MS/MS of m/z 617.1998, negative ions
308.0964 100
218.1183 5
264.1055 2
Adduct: [2M-H]-
Formula: C15H19NO4S
Smiles: COc1cccc(CCC(=O)NC2(C(=O)O)CCSC2)c1
Name: 3-[3-(3-methoxyphenyl)propanamido]thiolane-3-carboxylic acid
Instrument: Bruker timsTOF Pro 2
Collision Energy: 20 eV
Ccs: 238.3
